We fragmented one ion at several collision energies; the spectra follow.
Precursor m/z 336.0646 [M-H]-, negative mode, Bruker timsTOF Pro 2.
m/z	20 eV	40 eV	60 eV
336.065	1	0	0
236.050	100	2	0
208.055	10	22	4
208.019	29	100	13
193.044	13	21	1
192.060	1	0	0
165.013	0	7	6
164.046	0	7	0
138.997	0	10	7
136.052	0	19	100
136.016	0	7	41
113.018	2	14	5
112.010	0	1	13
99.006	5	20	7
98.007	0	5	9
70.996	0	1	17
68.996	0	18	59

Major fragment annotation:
236.050 C10H10N3O2S-, 208.055 C9H10N3OS-, 208.019 C8H6N3O2S-, 193.044 C9H9N2OS-, 113.018 C4H5N2S-, 112.010 C4H4N2S-, 99.006 C2H2F3O-, 68.996 CF3-
Which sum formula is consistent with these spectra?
C12H14F3N3O3S
Translate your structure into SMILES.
FC(F)(F)COC(=O)N1CCCC1C(=O)Nc1nc(C)cs1
